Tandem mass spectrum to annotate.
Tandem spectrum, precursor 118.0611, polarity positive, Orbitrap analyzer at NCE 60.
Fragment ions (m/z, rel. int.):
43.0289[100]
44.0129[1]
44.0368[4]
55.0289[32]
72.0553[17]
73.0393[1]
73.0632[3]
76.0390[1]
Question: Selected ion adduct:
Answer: [M+H]+
Question: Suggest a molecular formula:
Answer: C3H7N3O2
Question: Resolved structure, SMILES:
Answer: NC(N)=NCC(=O)O
Question: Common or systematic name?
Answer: glycocyamine
